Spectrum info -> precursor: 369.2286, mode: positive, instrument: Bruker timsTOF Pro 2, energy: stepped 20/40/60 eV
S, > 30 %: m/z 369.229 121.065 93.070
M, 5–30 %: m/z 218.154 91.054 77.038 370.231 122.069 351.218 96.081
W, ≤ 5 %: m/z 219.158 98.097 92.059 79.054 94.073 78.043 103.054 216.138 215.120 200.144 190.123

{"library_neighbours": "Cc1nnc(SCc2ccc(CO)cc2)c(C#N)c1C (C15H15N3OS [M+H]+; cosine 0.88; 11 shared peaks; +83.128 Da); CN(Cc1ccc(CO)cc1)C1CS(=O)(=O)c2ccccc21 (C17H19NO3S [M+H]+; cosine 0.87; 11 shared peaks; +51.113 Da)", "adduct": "[M+H]+", "neutral_mass": "368.2212", "formula": "C21H28N4O2", "precursor_ion": "C21H29N4O2+", "fragments": "351.218 C21H27N4O+, 218.154 C14H20NO+, 121.065 C8H9O+, 98.097 C6H12N+, 96.081 C6H10N+, 93.070 C7H9+, 91.054 C7H7+, 77.038 C6H5+", "diagnostic_ions": "91.054 = benzyl/tropylium; 77.038 = phenyl", "smiles": "C1CCC(N(Cc2cncnc2)C(C)=O)CCN1Cc1ccc(CO)cc1"}
